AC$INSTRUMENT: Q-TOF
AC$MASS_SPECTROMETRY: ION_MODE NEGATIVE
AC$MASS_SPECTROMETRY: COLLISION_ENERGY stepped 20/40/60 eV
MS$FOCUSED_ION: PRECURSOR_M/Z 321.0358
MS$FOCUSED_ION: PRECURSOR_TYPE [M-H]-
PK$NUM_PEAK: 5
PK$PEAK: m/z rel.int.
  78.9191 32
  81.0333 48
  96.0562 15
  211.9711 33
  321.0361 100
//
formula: C13H15BrN4O
precursor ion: C13H14BrN4O-
smiles: Cc1cc(Br)ccc1C(=O)NCCc1nncn1C
